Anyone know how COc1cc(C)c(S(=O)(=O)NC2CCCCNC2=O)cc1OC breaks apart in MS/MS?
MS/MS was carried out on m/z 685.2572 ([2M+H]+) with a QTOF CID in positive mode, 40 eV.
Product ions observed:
Intense (over 30%): m/z 191.048 [C6H11N2O3S+]
Moderate (5 to 30%): m/z 151.076 [C9H11O2+], 167.071
Ion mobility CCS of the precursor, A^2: 263.6
